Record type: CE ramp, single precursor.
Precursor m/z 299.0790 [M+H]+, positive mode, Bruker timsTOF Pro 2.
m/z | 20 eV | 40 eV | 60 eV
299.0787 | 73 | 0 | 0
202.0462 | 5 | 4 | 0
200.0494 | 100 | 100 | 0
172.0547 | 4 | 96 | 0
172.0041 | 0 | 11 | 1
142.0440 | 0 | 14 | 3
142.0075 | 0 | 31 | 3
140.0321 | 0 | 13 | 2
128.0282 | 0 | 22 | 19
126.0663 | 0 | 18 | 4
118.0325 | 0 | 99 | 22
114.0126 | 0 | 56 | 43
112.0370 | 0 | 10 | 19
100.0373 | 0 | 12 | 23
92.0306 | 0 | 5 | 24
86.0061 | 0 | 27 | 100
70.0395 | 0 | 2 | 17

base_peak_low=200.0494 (C7H10N3O2S+); base_peak_high=86.0061 (C3H4NS+)
{"fragments": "200.0494 C7H10N3O2S+; 172.0041 C4H5F3NOS+; 142.0075 C4H4N3OS+; 140.0321 C4H5F3NO+; 128.0282 C4H6N3S+; 126.0663 C5H8N3O+; 112.0370 C3H5F3N+; 100.0373 C2H5F3N+", "formula": "C9H13F3N4O2S", "smiles": "COCCn1cnnc1SCC(=O)NCC(F)(F)F"}
